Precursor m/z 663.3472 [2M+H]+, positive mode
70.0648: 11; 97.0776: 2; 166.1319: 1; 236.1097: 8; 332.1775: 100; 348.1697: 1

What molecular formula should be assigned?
C18H22FN3O2
Major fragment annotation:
70.0648 C4H8N+
Annotation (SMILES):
COc1ccc(CC(=O)N2CCCC2c2c(C)n[nH]c2C)cc1F
MS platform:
Bruker timsTOF Pro 2
Energy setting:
40 eV
CCS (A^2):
240.3
